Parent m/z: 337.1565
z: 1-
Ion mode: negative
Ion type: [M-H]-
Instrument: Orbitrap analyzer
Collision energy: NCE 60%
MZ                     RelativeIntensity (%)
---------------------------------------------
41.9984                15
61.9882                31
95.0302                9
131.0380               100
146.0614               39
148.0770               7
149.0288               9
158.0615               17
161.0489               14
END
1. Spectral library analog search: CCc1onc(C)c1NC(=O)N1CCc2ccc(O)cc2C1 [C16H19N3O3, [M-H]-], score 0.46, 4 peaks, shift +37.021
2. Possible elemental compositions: C12H24ClFN6O2 (+1.3 ppm), C20H22N2O3 (+2.2 ppm), C17H29ClF2S (-2.6 ppm), C18H24F2N2S (+2.8 ppm); 23 CHNOPSFCl formulas within 5 ppm
3. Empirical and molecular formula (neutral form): C20H22N2O3
4. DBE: 11
5. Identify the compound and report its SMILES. C(Cc1cccc(C(=O)NC)c1)NC(=O)c1cccc2c1CCOC2
